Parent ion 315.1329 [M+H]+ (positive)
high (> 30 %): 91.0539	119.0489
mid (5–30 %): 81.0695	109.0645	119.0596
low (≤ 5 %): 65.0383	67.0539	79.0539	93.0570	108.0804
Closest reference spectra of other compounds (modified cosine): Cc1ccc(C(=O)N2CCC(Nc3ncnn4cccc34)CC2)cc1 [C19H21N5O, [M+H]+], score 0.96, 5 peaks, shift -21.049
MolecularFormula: C17H18N2O4
Which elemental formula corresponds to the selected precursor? C17H19N2O4+
Structure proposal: Cc1ccc(C(=O)N2CCC(c3ocnc3C(=O)O)CC2)cc1
Which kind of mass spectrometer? Orbitrap ID-X
CE: 60% (normalized)
